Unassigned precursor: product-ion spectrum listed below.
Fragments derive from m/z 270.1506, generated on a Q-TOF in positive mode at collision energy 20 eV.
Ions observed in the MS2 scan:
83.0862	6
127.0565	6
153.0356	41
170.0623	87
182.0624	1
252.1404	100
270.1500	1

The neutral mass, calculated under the [M+H]+ assumption, is 270.1506 - 1.0073 = 269.1433 Da.
16 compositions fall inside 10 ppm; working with C14H20FNO3 (+2.2 ppm; RDBE 5).
Interpretation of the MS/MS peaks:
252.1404 C14H19FNO2+, loss of water (H2O)
170.0623 C8H9FNO2+, loss of C6H12O
153.0356 C8H6FO2+, loss of C6H15NO
127.0565 C7H8FO+, loss of C7H13NO2
83.0862 C6H11+, loss of C8H10FNO3
We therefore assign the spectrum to COc1cc(C(=O)NC(C)(C)C(C)(C)O)ccc1F, a compound of formula C14H20FNO3.
Isomers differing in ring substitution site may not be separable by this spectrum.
